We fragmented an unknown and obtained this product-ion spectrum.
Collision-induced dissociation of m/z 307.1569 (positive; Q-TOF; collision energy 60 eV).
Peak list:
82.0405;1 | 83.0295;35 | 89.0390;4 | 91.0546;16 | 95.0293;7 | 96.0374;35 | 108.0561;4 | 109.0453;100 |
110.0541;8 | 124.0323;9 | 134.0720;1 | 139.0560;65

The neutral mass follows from [M+H]+ as 307.1569 - 1.0073 = 306.1496 Da.
How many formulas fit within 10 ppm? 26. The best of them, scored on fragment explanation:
C8H19FN10S -0.9 ppm, 100%
C15H19FN4O2 +1.4 ppm, 100%
C8H16F2N10O +6.4 ppm, 100%
Both C15H19FN4O2 and C8H19FN10S annotate the same product ions, yet the formula is C15H19FN4O2 (+1.4 ppm, RDBE 8).
Main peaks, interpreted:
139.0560 C8H8FO+, loss of C7H12N4O
110.0541 C7H7F+, loss of C8H13N4O2
109.0453 C7H6F+, loss of C8H14N4O2; fluorobenzyl
108.0561 C5H6N3+, loss of C10H14FNO2
96.0374 C6H5F+, loss of C9H15N4O2
95.0293 C6H4F+, loss of C9H16N4O2
91.0546 C7H7+, loss of C8H13FN4O2; benzyl/tropylium
89.0390 C7H5+, loss of C8H15FN4O2
83.0295 C5H4F+, loss of C10H16N4O2
Pieces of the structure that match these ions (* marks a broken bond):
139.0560 *Cc1cc(OC)ccc1F
110.0541 *Cc1cc(*)ccc1F
109.0453 *Cc1cc(*)ccc1F
108.0561 *CCC(*)c1ncn[nH]1
Best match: COc1ccc(F)c(CNCC2CCC(c3ncn[nH]3)O2)c1 [C15H19FN4O2]
